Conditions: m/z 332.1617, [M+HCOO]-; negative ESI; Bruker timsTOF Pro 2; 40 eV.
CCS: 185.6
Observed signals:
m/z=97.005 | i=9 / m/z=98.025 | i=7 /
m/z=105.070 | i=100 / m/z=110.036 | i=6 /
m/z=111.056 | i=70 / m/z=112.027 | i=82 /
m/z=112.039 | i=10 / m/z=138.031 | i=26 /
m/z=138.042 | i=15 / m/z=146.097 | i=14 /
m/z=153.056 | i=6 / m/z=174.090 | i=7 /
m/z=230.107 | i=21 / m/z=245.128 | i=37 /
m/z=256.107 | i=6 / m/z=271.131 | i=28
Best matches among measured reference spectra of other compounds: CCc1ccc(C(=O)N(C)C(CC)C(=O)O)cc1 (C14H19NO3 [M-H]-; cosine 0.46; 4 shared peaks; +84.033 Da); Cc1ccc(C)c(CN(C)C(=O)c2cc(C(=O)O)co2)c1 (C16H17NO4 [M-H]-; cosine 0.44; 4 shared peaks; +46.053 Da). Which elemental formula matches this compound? C16H21N3O2. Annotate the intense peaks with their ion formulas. 256.107 C14H14N3O2-; 146.097 C10H12N-; 138.042 C6H6N2O2-; 138.031 C5H4N3O2-; 111.056 C5H7N2O-; 110.036 C4H4N3O-; 105.070 C8H9-. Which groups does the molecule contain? urea, benzene ring. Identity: 3-(3,5-dimethyl-1,2-oxazol-4-yl)-1-[1-(3,5-dimethylphenyl)ethyl]urea. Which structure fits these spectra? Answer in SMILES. Cc1cc(C)cc(C(C)NC(=O)Nc2c(C)noc2C)c1.
